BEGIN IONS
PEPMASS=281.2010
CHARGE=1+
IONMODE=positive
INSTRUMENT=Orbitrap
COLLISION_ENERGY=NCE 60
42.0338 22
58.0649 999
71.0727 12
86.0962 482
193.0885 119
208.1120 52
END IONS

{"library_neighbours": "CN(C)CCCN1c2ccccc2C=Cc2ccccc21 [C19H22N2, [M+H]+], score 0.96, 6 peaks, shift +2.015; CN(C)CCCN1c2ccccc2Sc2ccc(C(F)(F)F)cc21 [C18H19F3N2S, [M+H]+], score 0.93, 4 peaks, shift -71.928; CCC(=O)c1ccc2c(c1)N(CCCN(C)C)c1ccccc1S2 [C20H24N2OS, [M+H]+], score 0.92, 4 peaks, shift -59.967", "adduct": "[M+H]+", "formula": "C19H24N2", "precursor_ion": "C19H25N2+", "rdbe": "9", "name": "imipramine", "smiles": "CN(C)CCCN1c2ccccc2CCc2ccccc21"}
